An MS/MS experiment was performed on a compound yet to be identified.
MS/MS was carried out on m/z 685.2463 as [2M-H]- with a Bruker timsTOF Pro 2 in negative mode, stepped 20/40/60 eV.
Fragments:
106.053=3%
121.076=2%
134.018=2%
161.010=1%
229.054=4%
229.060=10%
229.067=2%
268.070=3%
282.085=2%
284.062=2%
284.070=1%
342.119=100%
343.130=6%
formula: C14H16F3N5O2
smiles: COC1CN(C(=O)c2c[nH]c(C(F)(F)F)c2)CC1c1cn(C)nn1
